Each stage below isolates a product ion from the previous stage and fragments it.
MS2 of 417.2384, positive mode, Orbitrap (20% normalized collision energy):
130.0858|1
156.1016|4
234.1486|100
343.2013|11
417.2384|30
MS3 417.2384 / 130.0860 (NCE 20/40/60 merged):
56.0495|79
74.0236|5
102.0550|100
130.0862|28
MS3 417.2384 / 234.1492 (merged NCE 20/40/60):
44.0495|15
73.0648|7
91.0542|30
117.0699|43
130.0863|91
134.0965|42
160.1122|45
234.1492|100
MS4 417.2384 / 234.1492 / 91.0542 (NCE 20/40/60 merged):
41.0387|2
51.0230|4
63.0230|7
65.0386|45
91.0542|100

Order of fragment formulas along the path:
C23H33N2O5+, minus C17H21NO3 gives C6H12NO2+
C23H33N2O5+, minus C9H13NO3 gives C14H20NO2+, minus C7H13NO2 gives C7H7+
Selected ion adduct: [M+H]+. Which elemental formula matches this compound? C23H32N2O5. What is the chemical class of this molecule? Carboxylic acids and derivatives / Amino acids, peptides, and analogues. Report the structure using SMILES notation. CCOC(=O)C(CCc1ccccc1)NC(C)C(=O)N1C(C(=O)O)CC2CCCC21. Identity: Ramipril (Altace).
